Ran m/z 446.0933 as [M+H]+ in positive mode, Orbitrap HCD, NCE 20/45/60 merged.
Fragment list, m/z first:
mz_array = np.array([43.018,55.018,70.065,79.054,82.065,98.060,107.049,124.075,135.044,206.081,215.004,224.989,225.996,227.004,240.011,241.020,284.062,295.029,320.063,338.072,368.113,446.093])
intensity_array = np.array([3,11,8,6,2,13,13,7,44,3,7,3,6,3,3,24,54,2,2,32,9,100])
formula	C21H20ClN3O4S
smiles	COc1ccc(Cl)c2sc(N3CCN(C(=O)C4COc5ccccc5O4)CC3)nc12
